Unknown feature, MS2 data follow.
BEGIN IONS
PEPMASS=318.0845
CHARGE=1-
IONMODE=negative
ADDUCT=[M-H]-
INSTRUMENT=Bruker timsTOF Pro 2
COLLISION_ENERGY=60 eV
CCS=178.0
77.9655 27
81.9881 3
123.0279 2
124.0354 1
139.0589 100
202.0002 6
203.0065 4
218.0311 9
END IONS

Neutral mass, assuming [M-H]-: 318.0845 + 1.0073 = 319.0918 Da.
Only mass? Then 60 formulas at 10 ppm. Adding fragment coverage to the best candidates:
C12H19FN3O2PS -0.6 ppm, 98%
C11H15F2N5O2S +1.0 ppm, 98%
C13H21NO4S2 +1.8 ppm, 100%
C10H19F2NO6S +5.2 ppm, 99%
Rather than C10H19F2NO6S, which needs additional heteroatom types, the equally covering C13H21NO4S2 is selected (+1.8 ppm, RDBE 4).
My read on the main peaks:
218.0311 C8H12NO2S2-, loss of C5H8O2
203.0065 C7H9NO2S2-, loss of C6H11O2
202.0002 C7H8NO2S2-, loss of C6H12O2
139.0589 C8H11S-, loss of C5H9NO4S
77.9655 NO2S-, loss of C13H20O2S
The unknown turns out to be 5-tert-butyl-N-{[3-(hydroxymethyl)oxetan-3-yl]methyl}thiophene-2-sulfonamide; its formula is C13H21NO4S2 and its SMILES is CC(C)(C)c1ccc(S(=O)(=O)NCC2(CO)COC2)s1.
